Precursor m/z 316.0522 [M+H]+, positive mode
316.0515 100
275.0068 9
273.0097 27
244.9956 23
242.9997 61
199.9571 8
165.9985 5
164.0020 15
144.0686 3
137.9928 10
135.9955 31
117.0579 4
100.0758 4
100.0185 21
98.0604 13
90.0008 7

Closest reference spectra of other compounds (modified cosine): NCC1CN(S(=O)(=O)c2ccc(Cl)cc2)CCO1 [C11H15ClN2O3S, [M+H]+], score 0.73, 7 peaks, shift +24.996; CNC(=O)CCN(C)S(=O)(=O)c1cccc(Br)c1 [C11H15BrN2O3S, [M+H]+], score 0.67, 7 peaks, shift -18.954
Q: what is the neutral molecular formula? C12H14ClN3O3S
Which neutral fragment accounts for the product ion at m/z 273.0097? C2H5N
Ring/double-bond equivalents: 7
What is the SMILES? N#Cc1c(Cl)cccc1S(=O)(=O)N1CCOC(CN)C1
Substance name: 2-{[2-(aminomethyl)morpholin-4-yl]sulfonyl}-6-chlorobenzonitrile
Instrument: Bruker timsTOF Pro 2
Which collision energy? stepped 20/40/60 eV
CCS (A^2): 163.6
